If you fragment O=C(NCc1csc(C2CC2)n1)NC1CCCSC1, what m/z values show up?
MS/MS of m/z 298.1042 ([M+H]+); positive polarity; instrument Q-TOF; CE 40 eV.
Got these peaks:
70.9958 7
101.0425 25
138.0375 100
CCS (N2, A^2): 173.6
